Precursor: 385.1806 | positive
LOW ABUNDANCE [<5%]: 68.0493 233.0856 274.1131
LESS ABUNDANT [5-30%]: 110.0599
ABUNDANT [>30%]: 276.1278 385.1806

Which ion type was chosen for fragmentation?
[M+H]+
Calculate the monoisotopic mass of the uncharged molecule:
384.1732
So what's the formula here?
C19H24N6OS
For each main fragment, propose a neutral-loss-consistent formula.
276.1278 C13H18N5S+; 110.0599 C6H8NO+
Which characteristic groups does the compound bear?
tertiary amine; piperazine; thiazole
Top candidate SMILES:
C1CN(c2ccc(-c3sc(C)nc3C)nn2)CCN1Cc1c(C)noc1C
Which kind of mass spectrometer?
Orbitrap ID-X
Which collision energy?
NCE 20
